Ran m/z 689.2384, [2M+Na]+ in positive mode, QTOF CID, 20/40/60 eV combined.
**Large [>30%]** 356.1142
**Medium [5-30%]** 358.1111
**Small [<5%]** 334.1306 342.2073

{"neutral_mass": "333.1244", "formula": "C17H20ClN3O2", "precursor_ion": "C34H40Cl2N6NaO4+"}
